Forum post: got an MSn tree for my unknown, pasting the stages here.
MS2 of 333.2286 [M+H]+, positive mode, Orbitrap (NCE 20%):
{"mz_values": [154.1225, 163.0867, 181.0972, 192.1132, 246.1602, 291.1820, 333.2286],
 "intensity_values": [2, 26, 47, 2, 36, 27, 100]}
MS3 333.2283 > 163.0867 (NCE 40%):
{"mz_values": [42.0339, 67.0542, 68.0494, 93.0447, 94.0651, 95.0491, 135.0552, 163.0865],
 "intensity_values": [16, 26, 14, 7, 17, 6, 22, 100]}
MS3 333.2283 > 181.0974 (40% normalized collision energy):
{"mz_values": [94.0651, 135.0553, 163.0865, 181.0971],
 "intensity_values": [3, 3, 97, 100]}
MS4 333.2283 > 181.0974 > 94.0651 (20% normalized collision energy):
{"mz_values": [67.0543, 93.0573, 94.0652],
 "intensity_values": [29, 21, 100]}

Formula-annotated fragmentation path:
C18H29N4O2+ -(C9H18N2O)-> C9H11N2O+
C18H29N4O2+ -(C9H16N2)-> C9H13N2O2+ -(C3H5NO2)-> C6H8N+
1. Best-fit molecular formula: C18H28N4O2
2. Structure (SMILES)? CC1CN(C(=O)c2nn(C)c3c2CCCC3)CC1N1CCOCC1
